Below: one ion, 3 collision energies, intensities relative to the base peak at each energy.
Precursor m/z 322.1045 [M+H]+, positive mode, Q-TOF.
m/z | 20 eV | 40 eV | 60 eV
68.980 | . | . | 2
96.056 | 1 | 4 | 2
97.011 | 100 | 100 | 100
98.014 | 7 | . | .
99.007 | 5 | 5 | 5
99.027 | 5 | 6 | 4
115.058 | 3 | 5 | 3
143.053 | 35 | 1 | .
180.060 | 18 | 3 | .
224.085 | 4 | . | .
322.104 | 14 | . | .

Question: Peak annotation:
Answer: 180.060 C8H10N3S+; 143.053 C7H11OS+; 97.011 C5H5S+
Question: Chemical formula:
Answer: C15H19N3OS2
Question: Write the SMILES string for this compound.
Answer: s1ccc(Cn2nccc2NC(=O)CC2CCSCC2)c1
Question: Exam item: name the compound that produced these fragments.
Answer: 2-(thian-4-yl)-N-{1-[(thiophen-3-yl)methyl]-1H-pyrazol-5-yl}acetamide
